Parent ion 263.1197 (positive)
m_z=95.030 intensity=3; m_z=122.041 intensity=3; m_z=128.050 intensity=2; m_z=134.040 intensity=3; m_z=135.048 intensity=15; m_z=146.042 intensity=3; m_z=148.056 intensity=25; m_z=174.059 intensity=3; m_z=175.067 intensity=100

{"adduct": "[M+H]+", "candidate_formulas": "C7H15FN8S (-0.1 ppm), C15H19O2P (+0.6 ppm), C14H15FN2O2 (+2.5 ppm), C13H20ClFO2 (-4.4 ppm), C14H18N2OS (-6.0 ppm); 17 CHNOPSFCl formulas within 10 ppm", "formula": "C14H15FN2O2", "smiles": "CCCOC(=O)Cc1ccn(-c2ccc(F)cc2)n1", "instrument": "Bruker timsTOF Pro 2", "collision_energy": "40 eV", "ccs": "162.5"}
